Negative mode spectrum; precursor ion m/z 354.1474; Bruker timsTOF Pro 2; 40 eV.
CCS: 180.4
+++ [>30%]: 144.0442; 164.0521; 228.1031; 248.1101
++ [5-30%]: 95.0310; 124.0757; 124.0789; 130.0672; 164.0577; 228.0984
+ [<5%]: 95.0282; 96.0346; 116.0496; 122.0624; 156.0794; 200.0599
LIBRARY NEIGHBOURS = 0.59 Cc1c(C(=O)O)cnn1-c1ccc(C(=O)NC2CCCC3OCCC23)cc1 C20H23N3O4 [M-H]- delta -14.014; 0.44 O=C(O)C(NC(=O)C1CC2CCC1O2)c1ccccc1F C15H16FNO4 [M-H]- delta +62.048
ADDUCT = [M+HCOO]-
FORMULA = C15H20FN3O3
SMILES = NC(=O)NC(CC(=O)NCC1CCCO1)c1ccccc1F
